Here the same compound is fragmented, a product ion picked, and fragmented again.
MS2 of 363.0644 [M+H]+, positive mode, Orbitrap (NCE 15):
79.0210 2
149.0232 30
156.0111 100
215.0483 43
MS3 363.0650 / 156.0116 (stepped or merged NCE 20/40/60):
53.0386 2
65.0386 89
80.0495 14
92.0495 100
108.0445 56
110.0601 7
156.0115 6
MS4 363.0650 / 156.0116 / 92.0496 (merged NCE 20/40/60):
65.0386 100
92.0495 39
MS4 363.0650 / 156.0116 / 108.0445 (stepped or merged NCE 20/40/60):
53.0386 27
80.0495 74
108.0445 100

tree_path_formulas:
C16H15N2O6S+, minus C10H9NO4 gives C6H6NO2S+, minus O2S gives C6H6N+
C16H15N2O6S+, minus C10H9NO4 gives C6H6NO2S+, minus OS gives C6H6NO+
1. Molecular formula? C16H14N2O6S
2. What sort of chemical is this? Benzenoids > Benzene and substituted derivatives > Anilides
3. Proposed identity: Phthalylsulfacetamide
4. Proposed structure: CC(=O)NS(=O)(=O)c1ccc(NC(=O)c2ccccc2C(=O)O)cc1
